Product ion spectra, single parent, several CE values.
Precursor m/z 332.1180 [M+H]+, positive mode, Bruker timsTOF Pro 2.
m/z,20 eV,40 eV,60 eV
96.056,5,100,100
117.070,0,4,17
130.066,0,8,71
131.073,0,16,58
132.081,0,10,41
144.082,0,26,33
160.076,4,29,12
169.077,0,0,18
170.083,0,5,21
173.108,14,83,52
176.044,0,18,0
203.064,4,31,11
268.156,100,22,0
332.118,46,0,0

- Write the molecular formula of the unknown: C15H17N5O2S
- Suggested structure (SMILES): Cc1cc(C)cc(-n2ccnc2S(=O)(=O)Cc2ncnn2C)c1
